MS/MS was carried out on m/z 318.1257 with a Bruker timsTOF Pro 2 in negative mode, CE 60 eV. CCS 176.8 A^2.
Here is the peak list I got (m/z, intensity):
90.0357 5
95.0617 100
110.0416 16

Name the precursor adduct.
[M-H]-
State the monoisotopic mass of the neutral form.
319.1332
Chemical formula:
C16H18FN3O3
SMILES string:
Cc1cc(C)n(C(C)CC(=O)Nc2cc(C(=O)O)ccc2F)n1
